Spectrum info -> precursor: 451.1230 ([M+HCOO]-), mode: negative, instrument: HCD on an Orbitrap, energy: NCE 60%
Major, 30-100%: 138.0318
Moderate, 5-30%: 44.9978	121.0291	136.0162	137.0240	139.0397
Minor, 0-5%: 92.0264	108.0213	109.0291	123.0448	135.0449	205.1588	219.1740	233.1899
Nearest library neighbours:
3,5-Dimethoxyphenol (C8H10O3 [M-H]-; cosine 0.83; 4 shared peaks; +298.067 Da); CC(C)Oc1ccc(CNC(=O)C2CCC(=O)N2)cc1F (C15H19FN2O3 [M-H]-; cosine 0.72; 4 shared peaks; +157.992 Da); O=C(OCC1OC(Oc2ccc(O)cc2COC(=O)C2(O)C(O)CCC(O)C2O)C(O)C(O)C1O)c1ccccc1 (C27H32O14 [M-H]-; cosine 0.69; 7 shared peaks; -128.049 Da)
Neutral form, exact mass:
406.1264
What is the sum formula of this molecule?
C20H22O9
Identify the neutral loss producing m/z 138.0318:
C14H17O8
Predicted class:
Organooxygen compounds / Carbohydrates and carbohydrate conjugates
Classify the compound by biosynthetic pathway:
Shikimates and Phenylpropanoids / Phenolic acids (C6-C1) / Simple phenolic acids
Structural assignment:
O=C(OCC1OC(Oc2ccc(O)cc2CO)C(O)C(O)C1O)c1ccccc1
Q: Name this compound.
Nigracin
